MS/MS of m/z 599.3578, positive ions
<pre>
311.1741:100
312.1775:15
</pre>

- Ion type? [2M+Na]+
- Neutral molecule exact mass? 288.1838
- Identify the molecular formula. C17H24N2O2
- formula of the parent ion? C34H48N4NaO4+
- Which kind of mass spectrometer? Bruker timsTOF Pro 2
- Which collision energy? 20 eV
- CCS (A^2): 254.6
